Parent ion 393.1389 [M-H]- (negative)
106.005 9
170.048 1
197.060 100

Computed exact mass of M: 394.1463
Formula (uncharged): C21H22N4O2S
Can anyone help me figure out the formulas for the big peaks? 106.005 C4N3O-
Which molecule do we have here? 2-(4-methylphenyl)-5-{[2-(morpholin-4-yl)-2-(thiophen-2-yl)ethyl]amino}-1,3-oxazole-4-carbonitrile
Translate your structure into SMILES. Cc1ccc(-c2nc(C#N)c(NCC(c3cccs3)N3CCOCC3)o2)cc1
Which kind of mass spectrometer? Bruker timsTOF Pro 2
Which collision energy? 40 eV
Collision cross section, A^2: 203.5
